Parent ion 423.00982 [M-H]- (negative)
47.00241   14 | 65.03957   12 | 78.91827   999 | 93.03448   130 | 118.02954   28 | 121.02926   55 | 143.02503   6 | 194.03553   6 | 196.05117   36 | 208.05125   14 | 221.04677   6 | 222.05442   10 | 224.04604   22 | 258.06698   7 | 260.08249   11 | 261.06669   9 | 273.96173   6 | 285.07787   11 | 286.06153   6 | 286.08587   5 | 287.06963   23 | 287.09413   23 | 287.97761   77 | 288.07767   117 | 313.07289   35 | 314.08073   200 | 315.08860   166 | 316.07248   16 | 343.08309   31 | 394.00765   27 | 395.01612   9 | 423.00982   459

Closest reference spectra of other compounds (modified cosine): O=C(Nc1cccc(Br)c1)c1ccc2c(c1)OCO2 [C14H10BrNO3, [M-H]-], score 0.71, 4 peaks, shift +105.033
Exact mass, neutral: 424.0171
So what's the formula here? C19H13BrN4O3
Which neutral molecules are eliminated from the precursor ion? BrH (hydrogen bromide) to 343.08309
Diagnostic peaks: 78.91827 = bromide
Notes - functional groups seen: phenol; aniline nitrogen; benzene ring; imidazole; aryl bromide
Propose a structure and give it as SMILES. Oc1cccc(-c2nc3cnc(Br)cn3c2Nc2ccc3c(c2)OCO3)c1
Compound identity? 3-{3-[(2H-1,3-BENZODIOXOL-5-YL)AMINO]-6-BROMOIMIDAZO[1,2-A]PYRAZIN-2-YL}PHENOL
Instrument: Orbitrap ID-X, MSn scans merged into one pseudo-MS2
Which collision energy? stepped or merged NCE 20/40/45/60
